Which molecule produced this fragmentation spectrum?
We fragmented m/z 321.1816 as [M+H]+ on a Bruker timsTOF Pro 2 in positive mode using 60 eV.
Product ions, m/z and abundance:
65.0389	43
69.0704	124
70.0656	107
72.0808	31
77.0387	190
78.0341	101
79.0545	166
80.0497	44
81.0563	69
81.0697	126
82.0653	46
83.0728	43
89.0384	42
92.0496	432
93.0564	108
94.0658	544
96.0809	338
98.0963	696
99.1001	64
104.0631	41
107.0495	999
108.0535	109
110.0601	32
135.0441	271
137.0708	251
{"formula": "C17H24N2O4", "rdbe": "7", "groups": "carboxylic acid; urea; benzene ring; piperidine", "smiles": "CCOCC1CCCN(C(=O)NCc2ccc(C(=O)O)cc2)C1"}
